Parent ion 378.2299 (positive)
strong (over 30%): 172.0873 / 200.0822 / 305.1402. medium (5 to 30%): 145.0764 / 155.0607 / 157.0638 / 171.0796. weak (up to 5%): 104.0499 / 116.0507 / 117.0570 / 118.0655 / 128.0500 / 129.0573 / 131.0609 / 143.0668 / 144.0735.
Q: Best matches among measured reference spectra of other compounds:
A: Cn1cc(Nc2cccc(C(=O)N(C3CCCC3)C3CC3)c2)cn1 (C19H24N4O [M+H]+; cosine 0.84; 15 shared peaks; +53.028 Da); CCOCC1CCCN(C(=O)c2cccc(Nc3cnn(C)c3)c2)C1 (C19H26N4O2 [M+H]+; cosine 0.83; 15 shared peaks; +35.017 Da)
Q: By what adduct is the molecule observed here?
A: [M+H]+
Q: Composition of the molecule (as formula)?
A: C22H27N5O
Q: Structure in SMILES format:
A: CCN(CC)Cc1ccc(NC(=O)c2cccc(Nc3cnn(C)c3)c2)cc1
Q: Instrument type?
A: Bruker timsTOF Pro 2
Q: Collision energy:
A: 20/40/60 eV combined
Q: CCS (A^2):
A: 189.3
